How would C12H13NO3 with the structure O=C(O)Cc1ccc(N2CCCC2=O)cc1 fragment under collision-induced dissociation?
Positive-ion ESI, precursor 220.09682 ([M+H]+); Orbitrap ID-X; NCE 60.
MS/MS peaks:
41.03843 [15] = C3H5+
69.03317 [65] = C4H5O+
91.05395 [14] = C7H7+
106.06487 [100] = C7H8N+
118.06496 [12] = C8H8N+
119.07276 [14] = C8H9N+
120.08061 [6] = C8H10N+
129.06973 [5] = C10H9+
131.08538 [18] = C10H11+
144.08074 [6] = C10H10N+
146.09637 [12] = C10H12N+
174.09146 [45] = C11H12NO+
